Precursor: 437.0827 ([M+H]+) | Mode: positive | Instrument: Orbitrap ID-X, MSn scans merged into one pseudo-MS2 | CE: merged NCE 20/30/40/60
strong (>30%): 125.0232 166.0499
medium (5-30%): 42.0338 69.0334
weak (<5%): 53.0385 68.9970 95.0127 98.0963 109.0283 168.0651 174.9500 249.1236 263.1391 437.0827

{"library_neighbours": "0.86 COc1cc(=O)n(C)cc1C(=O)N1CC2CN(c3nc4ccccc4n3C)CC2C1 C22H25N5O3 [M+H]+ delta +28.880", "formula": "C18H21BrN4O4", "fragments": "166.0499 C8H8NO3+; 69.0334 C4H5O+; 42.0338 C2H4N+", "smiles": "COc1cc(=O)n(C)cc1C(=O)N1CCC(COc2ncc(Br)cn2)CC1"}
